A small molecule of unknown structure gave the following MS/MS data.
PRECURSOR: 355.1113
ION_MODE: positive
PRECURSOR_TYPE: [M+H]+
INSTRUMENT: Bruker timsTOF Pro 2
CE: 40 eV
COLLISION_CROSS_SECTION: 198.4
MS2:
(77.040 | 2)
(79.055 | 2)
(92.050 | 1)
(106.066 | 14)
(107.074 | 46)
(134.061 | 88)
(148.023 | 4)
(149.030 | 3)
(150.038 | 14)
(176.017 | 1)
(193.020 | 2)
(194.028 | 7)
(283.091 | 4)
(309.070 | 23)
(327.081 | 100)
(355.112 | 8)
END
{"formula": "C19H18N2O3S", "smiles": "CCOC(=O)c1cc2cc(NC(=O)Cc3ccc(C)nc3)ccc2s1"}
